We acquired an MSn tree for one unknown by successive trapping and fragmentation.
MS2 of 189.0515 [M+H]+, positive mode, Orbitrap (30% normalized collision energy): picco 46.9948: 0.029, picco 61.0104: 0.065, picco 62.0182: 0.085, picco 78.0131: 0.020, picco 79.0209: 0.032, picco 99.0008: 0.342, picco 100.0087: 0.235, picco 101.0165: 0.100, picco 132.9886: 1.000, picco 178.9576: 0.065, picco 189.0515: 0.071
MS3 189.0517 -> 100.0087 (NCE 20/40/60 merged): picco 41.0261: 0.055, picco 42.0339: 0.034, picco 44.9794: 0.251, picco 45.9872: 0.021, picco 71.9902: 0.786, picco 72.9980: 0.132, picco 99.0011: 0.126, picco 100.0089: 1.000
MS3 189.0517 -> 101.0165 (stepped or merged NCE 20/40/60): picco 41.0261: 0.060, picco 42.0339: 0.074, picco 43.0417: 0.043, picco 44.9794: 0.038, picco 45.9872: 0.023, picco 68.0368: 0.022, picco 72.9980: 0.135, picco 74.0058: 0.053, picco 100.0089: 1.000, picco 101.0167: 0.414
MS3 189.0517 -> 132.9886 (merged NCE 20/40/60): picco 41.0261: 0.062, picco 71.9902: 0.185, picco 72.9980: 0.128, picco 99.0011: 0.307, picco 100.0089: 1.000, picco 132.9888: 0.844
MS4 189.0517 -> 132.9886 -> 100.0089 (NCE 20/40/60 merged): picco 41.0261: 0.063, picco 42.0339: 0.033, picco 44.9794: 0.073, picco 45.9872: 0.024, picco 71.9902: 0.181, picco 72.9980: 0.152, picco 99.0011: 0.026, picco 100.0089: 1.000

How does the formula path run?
C7H13N2S2+ -(C4H9S)-> C3H4N2S+
C7H13N2S2+ -(C4H8S)-> C3H5N2S+
C7H13N2S2+ -(C4H8)-> C3H5N2S2+ -(HS)-> C3H4N2S+
Formula: C7H12N2S2
Smiles: CCC(C)SSc1ncc[nH]1
